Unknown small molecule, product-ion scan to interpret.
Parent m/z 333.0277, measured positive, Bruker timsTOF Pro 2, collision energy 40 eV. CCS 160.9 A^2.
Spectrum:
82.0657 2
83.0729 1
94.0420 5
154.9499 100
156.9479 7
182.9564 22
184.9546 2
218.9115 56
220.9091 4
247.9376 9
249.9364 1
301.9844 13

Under [M+H]+, neutral M equals 333.0277 - 1.0073 = 332.0204 Da.
The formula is C12H17BrN2O2S (+3.0 ppm, RDBE 5).
Explained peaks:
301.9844 C11H13BrNO2S+, loss of methylamine (CH5N)
247.9376 C7H7BrNO2S+, loss of C5H11N
218.9115 C6H4BrO2S+, loss of C6H14N2
154.9499 C6H4Br+, loss of C6H14N2O2S
For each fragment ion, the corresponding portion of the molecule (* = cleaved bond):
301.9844 *C1CCCN(S(=O)(=O)c2ccccc2Br)C1
218.9115 *S(=O)(=O)c1ccccc1Br
154.9499 *c1ccccc1Br
Annotation: CNC1CCCN(S(=O)(=O)c2ccccc2Br)C1, C12H17BrN2O2S
